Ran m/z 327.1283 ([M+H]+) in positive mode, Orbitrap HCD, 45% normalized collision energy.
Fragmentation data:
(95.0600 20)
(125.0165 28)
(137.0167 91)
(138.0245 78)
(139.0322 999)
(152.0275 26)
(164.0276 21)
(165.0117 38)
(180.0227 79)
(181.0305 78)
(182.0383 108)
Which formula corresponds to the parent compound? C17H18N4OS
Structure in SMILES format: Cc1nc2sccn2c1C(=O)NN=Cc1ccc(C(C)C)cc1
